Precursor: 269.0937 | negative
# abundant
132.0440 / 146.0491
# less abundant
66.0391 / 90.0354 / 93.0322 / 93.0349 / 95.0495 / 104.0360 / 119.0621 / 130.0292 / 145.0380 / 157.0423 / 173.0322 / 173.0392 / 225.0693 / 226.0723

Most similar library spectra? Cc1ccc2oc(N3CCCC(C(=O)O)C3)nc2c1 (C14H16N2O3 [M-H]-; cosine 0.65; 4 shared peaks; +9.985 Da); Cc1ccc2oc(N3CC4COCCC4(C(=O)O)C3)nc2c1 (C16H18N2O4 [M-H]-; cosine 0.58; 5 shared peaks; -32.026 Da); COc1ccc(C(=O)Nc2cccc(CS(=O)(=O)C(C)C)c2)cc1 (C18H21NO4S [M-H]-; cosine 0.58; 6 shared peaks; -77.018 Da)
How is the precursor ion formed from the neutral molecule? [M-H]-
Based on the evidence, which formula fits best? C15H14N2O3
IHD? 10
Deduced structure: Cc1cc(C(=O)Nc2ccc3c(c2)CC(=O)N3)c(C)o1
Instrument: Bruker timsTOF Pro 2
Which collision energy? 60 eV
CCS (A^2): 168.8
